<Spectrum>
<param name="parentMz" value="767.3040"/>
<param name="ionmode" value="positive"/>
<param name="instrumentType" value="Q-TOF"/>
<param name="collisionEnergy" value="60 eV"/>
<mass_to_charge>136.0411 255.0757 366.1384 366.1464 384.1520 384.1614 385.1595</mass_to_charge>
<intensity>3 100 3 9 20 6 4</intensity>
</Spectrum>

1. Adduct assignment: [2M+H]+
2. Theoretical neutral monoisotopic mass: 383.1481
3. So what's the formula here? C20H21N3O5
4. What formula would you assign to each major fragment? 366.1464 C20H20N3O4+, 255.0757 C14H11N2O3+, 136.0411 C7H6NO2+
5. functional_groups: carboxylic acid, amide, methoxy, benzene ring, pyridine, piperidine
6. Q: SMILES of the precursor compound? COc1ccnc(C(=O)Nc2ccc(C(=O)N3CCC(C(=O)O)CC3)cc2)c1
